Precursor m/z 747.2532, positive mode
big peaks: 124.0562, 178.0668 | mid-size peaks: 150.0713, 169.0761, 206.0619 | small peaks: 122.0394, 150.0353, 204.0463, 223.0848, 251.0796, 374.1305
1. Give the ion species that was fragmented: [2M+H]+
2. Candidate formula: C22H16FN3O2
3. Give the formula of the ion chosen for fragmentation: C44H33F2N6O4+
4. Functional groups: lactam; benzene ring; aryl fluoride
5. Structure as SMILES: O=C1CC(c2nc(-c3ccc4ccccc4c3)no2)CN1c1ccccc1F
6. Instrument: Bruker timsTOF Pro 2
7. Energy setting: 60 eV
8. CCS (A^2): 260.7
